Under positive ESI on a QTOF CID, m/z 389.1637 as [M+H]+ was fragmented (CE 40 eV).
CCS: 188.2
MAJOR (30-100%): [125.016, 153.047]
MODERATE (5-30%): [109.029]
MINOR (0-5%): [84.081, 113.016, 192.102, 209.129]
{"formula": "C21H25ClN2O3", "smiles": "Cc1occc1C(=O)NC1CCN(C(=O)C(C)(C)c2cccc(Cl)c2)CC1"}
